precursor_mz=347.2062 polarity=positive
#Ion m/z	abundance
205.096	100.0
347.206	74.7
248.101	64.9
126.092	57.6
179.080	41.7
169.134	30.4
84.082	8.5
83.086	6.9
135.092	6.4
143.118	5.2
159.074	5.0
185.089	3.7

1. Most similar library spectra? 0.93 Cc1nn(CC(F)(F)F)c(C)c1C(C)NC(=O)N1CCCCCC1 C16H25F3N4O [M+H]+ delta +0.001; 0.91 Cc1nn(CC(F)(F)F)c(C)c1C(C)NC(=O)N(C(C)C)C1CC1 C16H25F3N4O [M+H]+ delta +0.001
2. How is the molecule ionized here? [M+H]+
3. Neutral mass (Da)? 346.1980
4. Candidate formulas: C13H27ClN8O (-2.1 ppm), C14H30F3N2O2P (-2.2 ppm), C16H25F3N4O (+2.5 ppm), C14H30N6S2 (+4.6 ppm), C9H22F4N10 (+7.0 ppm); 31 CHNOPSFCl formulas within 10 ppm
5. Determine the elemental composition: C16H25F3N4O
6. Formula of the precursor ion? C16H26F3N4O+
7. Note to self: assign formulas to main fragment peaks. 248.101 C10H13F3N3O+; 205.096 C9H12F3N2+; 126.092 C7H12NO+
8. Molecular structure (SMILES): Cc1nn(CC(F)(F)F)c(C)c1C(C)NC(=O)N1CCCC1(C)C
9. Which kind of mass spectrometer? Bruker timsTOF Pro 2
10. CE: 20/40/60 eV combined
11. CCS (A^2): 180.1
